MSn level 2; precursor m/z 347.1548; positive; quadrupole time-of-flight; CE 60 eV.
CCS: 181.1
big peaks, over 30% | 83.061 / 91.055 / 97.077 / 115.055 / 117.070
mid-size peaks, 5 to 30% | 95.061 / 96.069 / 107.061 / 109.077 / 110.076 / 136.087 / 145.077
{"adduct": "[M+H]+", "formula": "C17H22N4O2S", "precursor_ion": "C17H23N4O2S+", "diagnostic_ions": "91.055 = benzyl/tropylium", "smiles": "O=S(=O)(c1ccc2c(c1)CCC2)N1CCNCC1c1nccn1C"}
